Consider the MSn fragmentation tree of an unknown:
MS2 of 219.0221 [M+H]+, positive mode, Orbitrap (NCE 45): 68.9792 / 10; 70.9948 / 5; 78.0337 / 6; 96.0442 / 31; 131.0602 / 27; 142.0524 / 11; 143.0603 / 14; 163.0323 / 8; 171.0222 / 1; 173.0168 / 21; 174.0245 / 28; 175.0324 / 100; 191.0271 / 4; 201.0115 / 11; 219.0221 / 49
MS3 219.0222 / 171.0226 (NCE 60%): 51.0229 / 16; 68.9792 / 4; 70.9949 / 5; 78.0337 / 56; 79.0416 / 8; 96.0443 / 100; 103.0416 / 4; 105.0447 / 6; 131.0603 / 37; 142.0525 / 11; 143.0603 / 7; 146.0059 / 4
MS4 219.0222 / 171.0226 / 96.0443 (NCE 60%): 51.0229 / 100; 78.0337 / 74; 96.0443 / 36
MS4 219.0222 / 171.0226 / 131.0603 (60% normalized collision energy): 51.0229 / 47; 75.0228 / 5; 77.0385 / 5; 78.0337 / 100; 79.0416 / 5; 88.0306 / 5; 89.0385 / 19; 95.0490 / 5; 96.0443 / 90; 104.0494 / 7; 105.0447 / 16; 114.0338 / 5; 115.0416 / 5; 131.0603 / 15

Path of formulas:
C10H7N2O2S+, minus C4 gives C6H7N2O2S+
Formula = C10H6N2O2S
Smiles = O=C(O)c1cc2c(nc3ccccn32)s1
